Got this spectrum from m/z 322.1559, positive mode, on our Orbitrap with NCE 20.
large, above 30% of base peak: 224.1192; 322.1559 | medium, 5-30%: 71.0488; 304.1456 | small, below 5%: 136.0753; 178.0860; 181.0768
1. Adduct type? [M+H]+
2. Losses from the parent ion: H2O (water) to 304.1456
3. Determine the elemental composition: C16H20FN3O3
4. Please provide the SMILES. C1(C(=O)N2CCN(C(=O)c3ncc(C)cc3F)CC2)CCCO1
